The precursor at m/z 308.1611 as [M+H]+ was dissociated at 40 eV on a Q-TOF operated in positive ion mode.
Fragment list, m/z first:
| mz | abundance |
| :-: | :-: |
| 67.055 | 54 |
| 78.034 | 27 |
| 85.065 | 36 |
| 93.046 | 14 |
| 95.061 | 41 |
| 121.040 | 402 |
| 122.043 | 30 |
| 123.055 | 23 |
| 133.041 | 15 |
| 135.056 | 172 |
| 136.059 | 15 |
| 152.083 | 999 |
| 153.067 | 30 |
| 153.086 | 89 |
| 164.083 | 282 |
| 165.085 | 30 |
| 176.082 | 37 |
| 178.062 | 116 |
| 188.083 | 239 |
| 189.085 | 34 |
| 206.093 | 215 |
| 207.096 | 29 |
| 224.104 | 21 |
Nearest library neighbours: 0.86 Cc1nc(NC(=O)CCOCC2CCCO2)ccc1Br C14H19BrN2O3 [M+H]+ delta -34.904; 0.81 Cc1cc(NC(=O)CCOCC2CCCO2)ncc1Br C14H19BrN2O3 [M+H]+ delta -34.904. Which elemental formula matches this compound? C15H21N3O4. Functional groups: amide, pyridine. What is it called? N-methyl-6-[3-(oxan-4-yloxy)propanamido]pyridine-3-carboxamide. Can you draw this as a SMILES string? CNC(=O)c1ccc(NC(=O)CCOC2CCOCC2)nc1.
